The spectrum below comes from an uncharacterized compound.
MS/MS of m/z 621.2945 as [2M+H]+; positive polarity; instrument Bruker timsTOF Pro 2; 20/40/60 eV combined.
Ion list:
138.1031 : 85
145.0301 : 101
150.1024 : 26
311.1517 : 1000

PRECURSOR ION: C34H37N8O4+
FORMULA: C17H18N4O2
GROUPS: amide, benzene ring, furan
SMILES: c1(C2CCC2)nnc(CNC(=O)c2coc3ccccc23)n1C
